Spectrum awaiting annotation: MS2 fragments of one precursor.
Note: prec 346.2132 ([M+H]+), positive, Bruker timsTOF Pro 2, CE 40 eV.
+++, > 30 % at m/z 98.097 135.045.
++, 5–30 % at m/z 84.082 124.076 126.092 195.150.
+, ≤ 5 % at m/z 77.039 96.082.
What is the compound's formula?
C19H27N3O3
Notes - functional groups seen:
tertiary amine, urea, benzene ring, piperidine, pyrrolidine
Which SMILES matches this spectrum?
O=C(NCc1cccc2c1OCO2)N1CCC(CN2CCCC2)CC1
